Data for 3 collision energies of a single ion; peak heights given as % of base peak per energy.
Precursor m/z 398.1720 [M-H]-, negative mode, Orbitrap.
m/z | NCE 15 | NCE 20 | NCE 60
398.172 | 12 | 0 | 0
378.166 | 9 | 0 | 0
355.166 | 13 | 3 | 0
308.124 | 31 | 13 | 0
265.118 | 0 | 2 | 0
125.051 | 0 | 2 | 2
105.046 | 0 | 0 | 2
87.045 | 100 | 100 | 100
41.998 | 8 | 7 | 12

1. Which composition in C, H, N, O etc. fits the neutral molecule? C18H26FN3O6
2. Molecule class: Nucleosides, nucleotides, and analogues > Pyrimidine nucleosides > Pyrimidine 2-deoxyribonucleosides
3. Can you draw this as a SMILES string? C1(COC(=O)C(C)C)OC(n2ccc(N)nc2=O)C(C)(F)C1OC(=O)C(C)C
4. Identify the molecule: Mericitabine
